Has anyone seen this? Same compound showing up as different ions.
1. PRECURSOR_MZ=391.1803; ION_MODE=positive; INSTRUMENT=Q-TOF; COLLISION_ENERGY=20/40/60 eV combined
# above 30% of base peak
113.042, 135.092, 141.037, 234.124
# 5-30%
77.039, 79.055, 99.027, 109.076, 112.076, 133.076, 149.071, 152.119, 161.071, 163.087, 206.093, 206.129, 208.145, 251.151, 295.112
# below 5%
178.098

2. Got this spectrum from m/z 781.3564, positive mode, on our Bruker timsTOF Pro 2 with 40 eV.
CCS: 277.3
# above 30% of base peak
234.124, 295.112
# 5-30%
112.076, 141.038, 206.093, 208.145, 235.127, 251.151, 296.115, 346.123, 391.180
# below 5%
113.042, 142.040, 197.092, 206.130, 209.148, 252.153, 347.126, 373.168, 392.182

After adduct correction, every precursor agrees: 390.1730 from 391.1803 as [M+H]+; 390.1746 from 781.3564 as [2M+H]+.
- Identify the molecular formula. C19H26N4O3S
- What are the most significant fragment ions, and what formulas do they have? from the [M+H]+ precursor, 234.124 C12H16N3O2+, 208.145 C11H18N3O+, 141.037 C7H9OS+, 135.092 C8H11N2+, 113.042 C6H9S+
- What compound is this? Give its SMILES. C1C(=O)N(CC)C(c2cnn(C)c2C)C1C(=O)NC(CO)c1sccc1C
